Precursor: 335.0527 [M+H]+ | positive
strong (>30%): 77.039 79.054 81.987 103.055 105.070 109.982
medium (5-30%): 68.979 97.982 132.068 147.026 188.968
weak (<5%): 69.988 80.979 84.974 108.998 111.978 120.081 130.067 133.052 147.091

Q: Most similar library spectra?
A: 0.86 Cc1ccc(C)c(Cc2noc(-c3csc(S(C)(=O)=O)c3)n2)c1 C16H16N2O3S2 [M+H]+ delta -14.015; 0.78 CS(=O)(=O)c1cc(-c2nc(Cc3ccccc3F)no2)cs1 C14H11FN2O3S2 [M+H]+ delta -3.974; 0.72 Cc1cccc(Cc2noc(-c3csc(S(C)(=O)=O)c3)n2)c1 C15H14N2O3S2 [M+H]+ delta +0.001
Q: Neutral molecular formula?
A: C15H14N2O3S2
Q: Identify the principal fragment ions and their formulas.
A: 105.070 C8H9+, 81.987 C4H2S+, 77.039 C6H5+
Q: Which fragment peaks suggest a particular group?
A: 77.039 = phenyl
Q: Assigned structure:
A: Cc1ccccc1Cc1noc(-c2csc(S(C)(=O)=O)c2)n1
Q: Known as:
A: 5-(5-methanesulfonylthiophen-3-yl)-3-[(2-methylphenyl)methyl]-1,2,4-oxadiazole
Q: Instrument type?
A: Bruker timsTOF Pro 2
Q: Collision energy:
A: 60 eV
Q: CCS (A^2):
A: 177.8
